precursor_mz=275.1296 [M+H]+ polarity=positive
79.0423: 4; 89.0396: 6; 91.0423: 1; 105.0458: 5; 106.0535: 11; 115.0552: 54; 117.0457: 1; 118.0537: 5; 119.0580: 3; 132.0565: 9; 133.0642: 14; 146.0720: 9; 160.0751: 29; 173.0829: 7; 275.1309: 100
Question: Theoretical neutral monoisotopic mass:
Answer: 274.1218
Question: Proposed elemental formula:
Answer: C17H14N4
Question: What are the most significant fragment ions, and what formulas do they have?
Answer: 173.0829 C9H9N4+; 160.0751 C8H8N4+; 146.0720 C8H8N3+; 115.0552 C9H7+; 89.0396 C7H5+
Question: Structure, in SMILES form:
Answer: C(#Cc1ccccc1)CNc1ccc(-n2cncn2)cc1
Question: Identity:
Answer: N-(3-phenylprop-2-yn-1-yl)-4-(1H-1,2,4-triazol-1-yl)aniline
Question: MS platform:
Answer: Bruker timsTOF Pro 2
Question: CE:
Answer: stepped 20/40/60 eV
Question: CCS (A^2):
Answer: 180.7
